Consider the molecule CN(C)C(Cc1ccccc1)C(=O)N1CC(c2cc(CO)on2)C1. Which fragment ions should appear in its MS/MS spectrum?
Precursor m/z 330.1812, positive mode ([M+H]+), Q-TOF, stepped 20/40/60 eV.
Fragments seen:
148.1129 (100, C10H14N+), 133.0893 (23, C9H11N+), 330.1807 (6, C18H24N3O3+), 105.0706 (6, C8H9+), 132.0816 (5, C9H10N+), 91.0546 (4, C7H7+)
Collision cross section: 179.9
